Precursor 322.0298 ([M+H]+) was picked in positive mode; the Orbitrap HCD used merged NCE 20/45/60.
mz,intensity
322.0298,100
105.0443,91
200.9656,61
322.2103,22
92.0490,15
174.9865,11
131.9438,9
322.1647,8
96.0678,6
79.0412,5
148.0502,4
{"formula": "C12H12BrN5O", "groups": "amide; pyridine; pyrazole; aryl bromide", "smiles": "Cc1nn(C)c(C(=O)NN=Cc2cccnc2)c1Br"}
